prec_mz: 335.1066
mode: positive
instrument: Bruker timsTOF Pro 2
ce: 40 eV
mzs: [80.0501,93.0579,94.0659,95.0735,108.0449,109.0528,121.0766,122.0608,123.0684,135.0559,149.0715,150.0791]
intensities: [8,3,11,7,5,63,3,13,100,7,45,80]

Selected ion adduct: [M+H]+. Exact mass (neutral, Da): 334.0987. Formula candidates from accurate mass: C16H18N2O4S (+1.8 ppm), C14H23O5PS (-3.2 ppm), C14H20FO6P (+3.5 ppm), C13H14N6O5 (-9.7 ppm); 88 CHNOPSFCl formulas within 10 ppm. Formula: C16H18N2O4S. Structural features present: methoxy; sulfonamide; benzene ring; pyridine. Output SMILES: COc1ccc(C)cc1S(=O)(=O)N1CCOc2ncc(C)cc21.
